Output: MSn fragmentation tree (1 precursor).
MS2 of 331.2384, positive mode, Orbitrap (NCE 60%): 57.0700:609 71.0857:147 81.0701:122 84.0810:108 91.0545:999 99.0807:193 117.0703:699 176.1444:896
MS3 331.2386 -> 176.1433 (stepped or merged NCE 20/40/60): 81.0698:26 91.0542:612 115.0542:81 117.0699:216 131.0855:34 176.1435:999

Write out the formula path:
C20H31N2O2+ -(C8H13NO2)-> C12H18N+
1. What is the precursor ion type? [M+H]+
2. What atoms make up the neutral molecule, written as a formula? C20H30N2O2
3. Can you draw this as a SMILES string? CC(C)(C)CC(=O)NCC(=O)N1CCCC1CCc1ccccc1
